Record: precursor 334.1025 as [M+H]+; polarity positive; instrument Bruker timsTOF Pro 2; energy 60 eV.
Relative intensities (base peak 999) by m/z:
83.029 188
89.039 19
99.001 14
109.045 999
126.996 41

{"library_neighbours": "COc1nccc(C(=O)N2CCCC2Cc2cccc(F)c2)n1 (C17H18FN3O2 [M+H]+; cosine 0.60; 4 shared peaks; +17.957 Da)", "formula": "C16H16FN3O2S", "fragments": "126.996 C4H3N2OS+, 109.045 C7H6F+", "smiles": "c1cc(F)ccc1CN(C(=O)c1csc(NC(C)=O)n1)C1CC1", "name": "N-cyclopropyl-2-acetamido-N-[(4-fluorophenyl)methyl]-1,3-thiazole-4-carboxamide"}
